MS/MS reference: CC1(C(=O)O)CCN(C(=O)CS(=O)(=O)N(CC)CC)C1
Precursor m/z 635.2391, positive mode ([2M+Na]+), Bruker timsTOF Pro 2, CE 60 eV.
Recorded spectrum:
82.0493 : 20
89.0368 : 27
116.0500 : 233
130.0655 : 371
131.0729 : 364
156.0664 : 39 <C7H10NO3+>
169.0767 : 591
170.0838 : 375
184.0975 : 29
199.1108 : 84
256.0257 : 185 <C8H11NNaO5S+>
329.1145 : 1000 <C12H22N2NaO5S+>
CCS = 232.5
